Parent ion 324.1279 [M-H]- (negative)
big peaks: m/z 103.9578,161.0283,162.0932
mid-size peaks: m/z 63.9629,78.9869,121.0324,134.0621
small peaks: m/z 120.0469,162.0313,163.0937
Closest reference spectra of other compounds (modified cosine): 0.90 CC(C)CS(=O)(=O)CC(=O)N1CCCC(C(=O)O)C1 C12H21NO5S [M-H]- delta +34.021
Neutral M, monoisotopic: 325.1348
Formulas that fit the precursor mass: C16H23NO4S (+1.2 ppm), C16H24ClN3S (-8.5 ppm), C14H22F3NO2S (+8.7 ppm); 38 CHNOPSFCl formulas within 10 ppm
Molecular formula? C16H23NO4S
Give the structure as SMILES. CC(C)CS(=O)(=O)CC(=O)N1CCC(C)c2cccc(O)c21
Instrument: Bruker timsTOF Pro 2
CE: 40 eV
CCS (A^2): 172.4
